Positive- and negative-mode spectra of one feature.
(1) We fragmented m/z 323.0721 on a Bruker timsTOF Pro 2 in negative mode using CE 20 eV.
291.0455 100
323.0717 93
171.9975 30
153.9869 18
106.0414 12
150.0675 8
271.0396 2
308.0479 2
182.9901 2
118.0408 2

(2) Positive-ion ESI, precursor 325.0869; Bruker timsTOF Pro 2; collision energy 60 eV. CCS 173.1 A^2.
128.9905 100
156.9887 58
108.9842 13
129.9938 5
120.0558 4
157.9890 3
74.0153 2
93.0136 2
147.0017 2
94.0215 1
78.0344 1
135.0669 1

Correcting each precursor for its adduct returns 324.0794 from 323.0721 as [M-H]-; 324.0796 from 325.0869 as [M+H]+.
- Candidate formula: C14H14ClFN4O2
- Annotate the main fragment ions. from the [M+H]+ precursor, 128.9905 C6H3ClF+; 120.0558 C6H6N3+; 108.9842 C6H2Cl+
- Write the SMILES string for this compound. COC1CC(c2ncn[nH]2)N(C(=O)c2cc(F)cc(Cl)c2)C1
